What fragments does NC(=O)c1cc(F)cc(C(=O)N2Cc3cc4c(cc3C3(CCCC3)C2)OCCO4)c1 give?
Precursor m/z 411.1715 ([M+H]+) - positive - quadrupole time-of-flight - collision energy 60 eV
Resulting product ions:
> 30 % at m/z 149.0605.
5–30 % at m/z 77.0387 [C6H5+]	83.0295	110.0405 [C6H5FN+]	121.0652 [C8H9O+]	123.0448	138.0355 [C7H5FNO+]	166.0308 [C8H5FNO2+].
